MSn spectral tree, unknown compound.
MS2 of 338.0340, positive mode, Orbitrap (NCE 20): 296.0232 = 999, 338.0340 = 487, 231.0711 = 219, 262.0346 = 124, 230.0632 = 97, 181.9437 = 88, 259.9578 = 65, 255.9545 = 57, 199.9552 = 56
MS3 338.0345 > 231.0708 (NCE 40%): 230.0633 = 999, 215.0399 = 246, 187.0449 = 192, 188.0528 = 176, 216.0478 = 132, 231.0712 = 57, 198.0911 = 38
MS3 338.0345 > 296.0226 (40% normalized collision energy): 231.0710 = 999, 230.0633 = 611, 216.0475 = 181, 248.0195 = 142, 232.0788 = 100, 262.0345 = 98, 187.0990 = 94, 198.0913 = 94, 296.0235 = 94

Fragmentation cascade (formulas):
C15H16NO2S3+ -(C2H2O)-> C13H14NOS3+
Adduct	[M+H]+
Formula	C15H15NO2S3
Smiles	c1(=S)ssc2c1-c1ccc(OC)cc1N(C(C)=O)C2(C)C
